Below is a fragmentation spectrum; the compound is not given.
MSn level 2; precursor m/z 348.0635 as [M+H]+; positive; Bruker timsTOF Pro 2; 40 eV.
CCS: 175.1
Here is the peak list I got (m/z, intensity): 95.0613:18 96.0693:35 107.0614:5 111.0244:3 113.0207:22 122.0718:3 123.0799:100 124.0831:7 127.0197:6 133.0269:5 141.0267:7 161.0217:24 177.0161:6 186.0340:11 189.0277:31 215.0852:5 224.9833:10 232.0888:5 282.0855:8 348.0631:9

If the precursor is [M+H]+, then M = 348.0635 - 1.0073 = 347.0562 Da.
Accurate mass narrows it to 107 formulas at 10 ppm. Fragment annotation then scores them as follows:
C10H14ClN7O3S -1.5 ppm, 100%
C13H12F3N3O3S +3.1 ppm, 98%
C11H15ClN5O4P +3.5 ppm, 100%
C11H9N9O3S +3.8 ppm, 100%
The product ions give C13H12F3N3O3S and C11H9N9O3S the same support; formula: C13H12F3N3O3S (+3.1 ppm, RDBE 8).
The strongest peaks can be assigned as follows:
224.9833 C7H4F3O3S+, loss of C6H9N3
161.0217 C7H4F3O+, loss of C6H9N3O2S
133.0269 C6H4F3+, loss of C7H9N3O3S
122.0718 C6H8N3+, loss of C7H5F3O3S
Observed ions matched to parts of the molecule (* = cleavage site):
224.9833 *S(=O)(=O)c1ccc(OC(F)F)c(F)c1
161.0217 *c1ccc(OC(F)F)c(F)c1
122.0718 *Nc1nc(C)cc(C)n1
The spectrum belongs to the C13H12F3N3O3S compound Cc1cc(C)nc(NS(=O)(=O)c2ccc(OC(F)F)c(F)c2)n1.
